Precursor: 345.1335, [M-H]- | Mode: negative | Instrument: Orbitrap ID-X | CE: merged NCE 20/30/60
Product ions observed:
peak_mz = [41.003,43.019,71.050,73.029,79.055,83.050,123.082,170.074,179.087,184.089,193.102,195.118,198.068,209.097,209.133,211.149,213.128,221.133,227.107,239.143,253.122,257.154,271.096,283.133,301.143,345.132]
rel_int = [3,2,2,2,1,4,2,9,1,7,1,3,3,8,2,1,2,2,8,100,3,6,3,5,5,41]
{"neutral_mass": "346.1416", "precursor_ion": "C19H21O6-", "formula": "C19H22O6", "class": "Lipids and lipid-like molecules > Prenol lipids > Diterpenoids", "np_class": "Terpenoids; Diterpenoids; Gibberellins", "groups": "carboxylic acid, lactone, alcohol", "smiles": "C=C1CC23CC1C(O)CC2C12C=CC(O)C(C)(C(=O)O1)C2C3C(=O)O", "name": "Gibberellin A30"}
